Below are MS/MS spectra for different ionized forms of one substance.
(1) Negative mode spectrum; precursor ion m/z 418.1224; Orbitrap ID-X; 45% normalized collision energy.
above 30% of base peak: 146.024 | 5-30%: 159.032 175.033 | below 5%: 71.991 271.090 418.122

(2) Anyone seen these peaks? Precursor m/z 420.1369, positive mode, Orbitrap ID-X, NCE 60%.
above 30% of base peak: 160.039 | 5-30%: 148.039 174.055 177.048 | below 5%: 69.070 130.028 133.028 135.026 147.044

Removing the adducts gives 419.1297 from 418.1224 as [M-H]-, 419.1296 from 420.1369 as [M+H]+.
formula	C23H21N3O3S
fragments	from the [M+H]+ precursor, 177.048 C9H9N2S+; 174.055 C10H8NO2+; 160.039 C9H6NO2+; 148.039 C8H6NO2+
smiles	CC(C)CC(C(=O)Nc1nc(-c2ccccc2)cs1)N1C(=O)c2ccccc2C1=O
